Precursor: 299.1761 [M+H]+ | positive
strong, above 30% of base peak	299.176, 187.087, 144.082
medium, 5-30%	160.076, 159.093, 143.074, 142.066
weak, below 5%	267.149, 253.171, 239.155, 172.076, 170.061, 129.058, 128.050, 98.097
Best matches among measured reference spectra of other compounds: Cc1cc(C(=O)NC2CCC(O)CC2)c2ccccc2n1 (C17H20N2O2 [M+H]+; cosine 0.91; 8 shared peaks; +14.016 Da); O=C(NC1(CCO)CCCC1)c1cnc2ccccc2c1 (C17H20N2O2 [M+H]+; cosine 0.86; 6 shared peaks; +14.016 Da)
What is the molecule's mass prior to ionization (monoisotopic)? 298.1681
What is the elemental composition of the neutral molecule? C18H22N2O2
Write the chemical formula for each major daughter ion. 187.087 C11H11N2O+; 159.093 C10H11N2+; 144.082 C10H10N+; 143.074 C10H9N+; 142.066 C10H8N+
Proposed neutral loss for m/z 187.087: C7H12O
Structure, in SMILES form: C1CCC(C)(CO)C1NC(=O)c1cc(C)nc2ccccc12
MS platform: Bruker timsTOF Pro 2
Which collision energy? 40 eV
